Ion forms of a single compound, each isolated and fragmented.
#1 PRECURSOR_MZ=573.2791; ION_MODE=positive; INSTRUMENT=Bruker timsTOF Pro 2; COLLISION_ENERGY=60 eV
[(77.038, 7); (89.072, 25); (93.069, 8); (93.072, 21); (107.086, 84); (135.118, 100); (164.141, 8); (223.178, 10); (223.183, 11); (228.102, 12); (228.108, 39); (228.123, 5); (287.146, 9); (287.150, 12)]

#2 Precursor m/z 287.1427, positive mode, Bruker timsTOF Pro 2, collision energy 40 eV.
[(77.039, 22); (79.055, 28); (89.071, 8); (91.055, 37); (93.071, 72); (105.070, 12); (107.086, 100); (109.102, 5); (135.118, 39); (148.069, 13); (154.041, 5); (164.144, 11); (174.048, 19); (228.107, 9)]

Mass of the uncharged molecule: 286.1359 from 573.2791 as [2M+H]+; 286.1354 from 287.1427 as [M+H]+.
formula	C13H22N2O3S
fragments	from the [2M+H]+ precursor, 135.118 C10H15+; 107.086 C8H11+; 93.069 C7H9+; 89.072 C3H9N2O+; 77.038 C6H5+
smiles	C12CCC3(CS(=O)(=O)N(CC(=O)NC)C3C1)C2(C)C
name	2-[(1S,5R,7R)-10,10-dimethyl-3,3-dioxo-3lambda6-thia-4-azatricyclo[5.2.1.0,1,5]decan-4-yl]-N-methylacetamide
